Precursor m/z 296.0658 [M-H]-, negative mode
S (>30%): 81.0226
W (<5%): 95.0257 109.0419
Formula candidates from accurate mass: C13H10F3N3O2 (+1.9 ppm), C8H17ClN5O3P (-9.0 ppm), C7H15ClF3N3O4 (+9.3 ppm); 44 CHNOPSFCl formulas within 10 ppm. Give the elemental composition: C13H10F3N3O2. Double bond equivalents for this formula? 9. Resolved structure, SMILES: c1ccnn(CC(=O)Nc2ccc(C(F)(F)F)cc2)c1=O. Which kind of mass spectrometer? Bruker timsTOF Pro 2. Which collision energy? 60 eV. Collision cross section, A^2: 163.6.
